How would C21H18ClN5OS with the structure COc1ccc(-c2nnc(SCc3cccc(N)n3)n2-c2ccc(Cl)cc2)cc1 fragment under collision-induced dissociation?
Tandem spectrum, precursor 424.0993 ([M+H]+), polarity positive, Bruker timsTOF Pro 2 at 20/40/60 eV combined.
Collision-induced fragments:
424.1000 [91] [C21H19ClN5OS+], 286.0751 [100], 271.0516 [6], 244.0530 [3], 243.0552 [4], 242.0482 [6] [C13H9ClN3+], 149.0716 [3], 139.0332 [61] [C6H7N2S+], 122.0067 [3] [C6H4NS+], 118.0531 [3], 117.0455 [3], 108.0681 [8] [C6H8N2+], 107.0610 [16] [C6H7N2+], 95.0611 [4] [C5H7N2+], 80.0504 [13] [C5H6N+]
CCS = 203.2
